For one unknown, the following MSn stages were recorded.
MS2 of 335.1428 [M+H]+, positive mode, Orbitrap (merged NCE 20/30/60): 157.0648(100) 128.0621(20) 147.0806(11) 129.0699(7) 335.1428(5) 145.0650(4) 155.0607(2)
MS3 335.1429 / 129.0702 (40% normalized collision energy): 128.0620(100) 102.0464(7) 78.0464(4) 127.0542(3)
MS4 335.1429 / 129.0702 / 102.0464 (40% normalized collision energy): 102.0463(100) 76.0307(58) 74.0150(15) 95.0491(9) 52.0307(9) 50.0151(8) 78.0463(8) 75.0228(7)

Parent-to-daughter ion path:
C17H23N2O3S+, minus C7H14N2O3S gives C10H9+, minus C2H3 gives C8H6+
- Candidate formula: C17H22N2O3S
- Please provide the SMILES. c1cc2c(cc1C(=O)N1CCC(S(=O)(=O)NC)CC1)CCC=C2
